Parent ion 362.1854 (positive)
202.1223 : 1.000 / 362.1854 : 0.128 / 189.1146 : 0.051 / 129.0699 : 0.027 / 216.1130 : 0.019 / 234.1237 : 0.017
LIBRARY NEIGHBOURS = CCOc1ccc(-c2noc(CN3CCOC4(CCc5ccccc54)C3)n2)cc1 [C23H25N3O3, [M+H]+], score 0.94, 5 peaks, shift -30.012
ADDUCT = [M+H]+
NEUTRAL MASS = 361.1790
FORMULA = C22H23N3O2
SMILES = Cc1ccccc1-c1noc(CN2CCOC3(CCc4ccccc43)C2)n1
NAME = 4'-{[3-(2-methylphenyl)-1,2,4-oxadiazol-5-yl]methyl}-2,3-dihydrospiro[indene-1,2'-morpholine]
INSTRUMENT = Orbitrap ID-X
COLLISION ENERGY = 15% (normalized)
